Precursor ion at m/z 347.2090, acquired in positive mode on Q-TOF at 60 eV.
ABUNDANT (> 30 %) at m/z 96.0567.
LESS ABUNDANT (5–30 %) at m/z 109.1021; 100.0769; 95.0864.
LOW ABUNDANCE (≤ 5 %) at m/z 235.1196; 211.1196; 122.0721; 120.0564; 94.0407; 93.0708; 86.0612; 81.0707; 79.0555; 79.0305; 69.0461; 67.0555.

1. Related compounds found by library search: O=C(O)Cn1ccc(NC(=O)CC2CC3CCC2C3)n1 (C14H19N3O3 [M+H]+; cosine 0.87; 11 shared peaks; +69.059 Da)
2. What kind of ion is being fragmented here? [M+H]+
3. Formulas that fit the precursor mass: C10H28ClFN8O2 (+2.7 ppm), C18H26N4O3 (+3.6 ppm), C14H30F3N2O2P (+5.8 ppm); 27 CHNOPSFCl formulas within 10 ppm
4. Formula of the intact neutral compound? C18H26N4O3
5. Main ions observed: 211.1196 C9H15N4O2+; 109.1021 C8H13+; 100.0769 C5H10NO+; 96.0567 C4H6N3+; 95.0864 C7H11+
6. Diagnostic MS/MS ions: 100.0769 = methylene-morpholinium
7. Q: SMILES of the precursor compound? c1cc(NC(=O)CC2CC3CCC2C3)nn1CC(=O)N1CCOCC1
